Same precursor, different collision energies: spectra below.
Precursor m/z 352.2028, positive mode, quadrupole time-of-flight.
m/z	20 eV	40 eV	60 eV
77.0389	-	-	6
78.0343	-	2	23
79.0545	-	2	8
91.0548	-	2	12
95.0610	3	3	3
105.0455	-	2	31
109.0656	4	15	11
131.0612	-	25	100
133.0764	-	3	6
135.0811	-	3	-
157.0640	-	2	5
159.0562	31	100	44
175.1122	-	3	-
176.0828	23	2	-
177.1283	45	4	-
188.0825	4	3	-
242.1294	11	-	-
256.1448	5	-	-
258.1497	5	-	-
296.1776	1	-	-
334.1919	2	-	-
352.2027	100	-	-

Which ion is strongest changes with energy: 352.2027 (C21H26N3O2+) at the low end, 131.0612 (C8H7N2+) at the high end.
Which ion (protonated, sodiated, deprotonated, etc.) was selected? [M+H]+. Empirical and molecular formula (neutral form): C21H25N3O2. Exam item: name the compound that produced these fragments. 2-{[2-(5-ethylfuran-2-yl)azepan-1-yl]methyl}-4H-pyrido[1,2-a]pyrimidin-4-one. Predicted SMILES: CCc1ccc(C2CCCCCN2Cc2cc(=O)n3ccccc3n2)o1.
